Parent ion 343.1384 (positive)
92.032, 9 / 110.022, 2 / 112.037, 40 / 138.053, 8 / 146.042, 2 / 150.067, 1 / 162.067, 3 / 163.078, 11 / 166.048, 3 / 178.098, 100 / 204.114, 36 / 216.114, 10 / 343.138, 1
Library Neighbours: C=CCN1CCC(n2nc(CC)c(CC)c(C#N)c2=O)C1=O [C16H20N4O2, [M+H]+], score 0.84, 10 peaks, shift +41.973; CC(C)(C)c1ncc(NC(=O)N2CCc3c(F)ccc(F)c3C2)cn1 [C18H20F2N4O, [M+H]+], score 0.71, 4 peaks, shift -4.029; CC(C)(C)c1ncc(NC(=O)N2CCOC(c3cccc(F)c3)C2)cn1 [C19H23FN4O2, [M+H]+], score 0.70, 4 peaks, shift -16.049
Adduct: [M+H]+
Formula: C15H17F3N4O2
Precursor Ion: C15H18F3N4O2+
Fragments: 178.098 C9H12N3O+; 112.037 C3H5F3N+; 92.032 C3H4F2N+
Smiles: CCc1nn(C2CCN(CC(F)(F)F)C2=O)c(=O)c(C#N)c1CC
Instrument: Bruker timsTOF Pro 2
Collision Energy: 40 eV
Ccs: 174.8
